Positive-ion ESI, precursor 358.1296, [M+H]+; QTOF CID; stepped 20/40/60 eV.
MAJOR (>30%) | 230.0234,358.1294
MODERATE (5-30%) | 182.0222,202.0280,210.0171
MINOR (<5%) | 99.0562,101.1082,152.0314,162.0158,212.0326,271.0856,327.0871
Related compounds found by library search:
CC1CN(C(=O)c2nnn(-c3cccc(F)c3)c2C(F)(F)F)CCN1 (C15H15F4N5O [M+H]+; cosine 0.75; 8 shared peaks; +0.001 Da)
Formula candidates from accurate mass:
C12H16F5N5O2 (-0.3 ppm), C15H15F4N5O (+2.9 ppm), C12H22ClF2N5OS (+6.0 ppm); 72 CHNOPSFCl formulas within 10 ppm
Which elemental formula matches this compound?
C15H15F4N5O
Elemental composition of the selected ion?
C15H16F4N5O+
What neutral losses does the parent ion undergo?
CH5N (methylamine) to 327.0871
What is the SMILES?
CN(C(=O)c1nnn(-c2cccc(F)c2)c1C(F)(F)F)C1CCNC1
